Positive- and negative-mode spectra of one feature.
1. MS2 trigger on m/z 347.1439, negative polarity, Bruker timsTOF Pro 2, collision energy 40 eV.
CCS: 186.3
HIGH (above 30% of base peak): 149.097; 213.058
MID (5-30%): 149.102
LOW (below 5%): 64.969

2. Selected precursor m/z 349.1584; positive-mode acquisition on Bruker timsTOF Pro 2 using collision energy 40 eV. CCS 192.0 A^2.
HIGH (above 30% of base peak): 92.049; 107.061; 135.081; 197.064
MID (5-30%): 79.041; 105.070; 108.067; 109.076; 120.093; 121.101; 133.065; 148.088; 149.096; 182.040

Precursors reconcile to 348.1512 from 347.1439 as [M-H]-, 348.1511 from 349.1584 as [M+H]+.
formula	C18H24N2O3S
fragments	from the [M+H]+ precursor, 197.064 C10H13O2S+, 135.081 C9H11O+, 107.061 C6H7N2+, 105.070 C8H9+, 92.049 C6H6N+
smiles	CCOc1cc(C)c(C(C)C)cc1S(=O)(=O)NCc1cccnc1
